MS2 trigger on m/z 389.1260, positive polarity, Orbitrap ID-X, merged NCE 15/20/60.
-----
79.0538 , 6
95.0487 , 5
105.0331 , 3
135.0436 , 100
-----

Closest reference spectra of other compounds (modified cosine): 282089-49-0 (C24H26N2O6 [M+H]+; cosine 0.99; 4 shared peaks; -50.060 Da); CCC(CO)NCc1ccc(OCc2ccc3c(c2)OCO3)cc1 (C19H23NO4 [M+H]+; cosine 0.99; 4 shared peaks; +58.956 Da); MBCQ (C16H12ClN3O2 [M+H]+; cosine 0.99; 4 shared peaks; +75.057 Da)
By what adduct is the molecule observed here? [M+H]+
Suggest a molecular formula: C20H21ClN2O4
Motif-indicating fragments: 135.0436 = methylenedioxybenzyl or methoxybenzoyl
State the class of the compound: Organoheterocyclic compounds > Benzodioxoles
Propose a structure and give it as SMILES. O=C(COc1ccc(Cl)cc1)N1CCN(Cc2ccc3c(c2)OCO3)CC1
Title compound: fipexide
